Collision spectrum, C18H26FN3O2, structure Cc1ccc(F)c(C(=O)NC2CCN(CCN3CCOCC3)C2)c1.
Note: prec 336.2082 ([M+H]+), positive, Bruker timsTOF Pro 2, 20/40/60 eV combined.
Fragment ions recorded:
84.082/2 [C5H10N+]
96.082/21 [C6H10N+]
109.046/4 [C7H6F+]
114.092/62 [C6H12NO+]
137.041/15 [C8H6FO+]
249.140/42 [C14H18FN2O+]
336.209/100 [C18H27FN3O2+]
